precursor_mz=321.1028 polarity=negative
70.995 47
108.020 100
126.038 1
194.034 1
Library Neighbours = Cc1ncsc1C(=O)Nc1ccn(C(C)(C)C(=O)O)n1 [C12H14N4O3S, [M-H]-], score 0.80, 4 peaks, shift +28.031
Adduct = [M-H]-
Candidate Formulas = C14H18N4O3S (+0.4 ppm), C12H20FN2O5P (+2.1 ppm), C15H11FN8 (+3.1 ppm), C9H18F4N4O2S (+4.4 ppm); 60 CHNOPSFCl formulas within 10 ppm
Formula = C14H18N4O3S
Precursor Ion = C14H17N4O3S-
Fragments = 108.020 C4H2N3O-
Smiles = CCc1nc(C)c(C(=O)Nc2ccn(C(C)(C)C(=O)O)n2)s1
Name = 2-[3-(2-ethyl-4-methyl-1,3-thiazole-5-amido)-1H-pyrazol-1-yl]-2-methylpropanoic acid
Instrument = Bruker timsTOF Pro 2
Collision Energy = 60 eV
Ccs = 194.1
